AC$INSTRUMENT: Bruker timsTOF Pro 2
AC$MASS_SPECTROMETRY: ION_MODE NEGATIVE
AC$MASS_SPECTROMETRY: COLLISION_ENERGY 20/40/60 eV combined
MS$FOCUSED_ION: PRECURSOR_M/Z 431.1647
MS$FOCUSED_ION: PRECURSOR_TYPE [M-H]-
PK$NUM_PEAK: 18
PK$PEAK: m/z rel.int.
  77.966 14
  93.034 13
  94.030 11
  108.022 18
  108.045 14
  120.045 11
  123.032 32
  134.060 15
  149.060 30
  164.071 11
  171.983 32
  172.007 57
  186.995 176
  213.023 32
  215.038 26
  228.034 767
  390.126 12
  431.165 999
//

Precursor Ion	C22H27N2O5S-
Formula	C22H28N2O5S
Rdbe	10
Smiles	O=S(=O)(NCc1ccccc1CN1CCC(O)CC1)c1cccc2c1OCCCO2
Name	N-({2-[(4-hydroxypiperidin-1-yl)methyl]phenyl}methyl)-3,4-dihydro-2H-1,5-benzodioxepine-6-sulfonamide
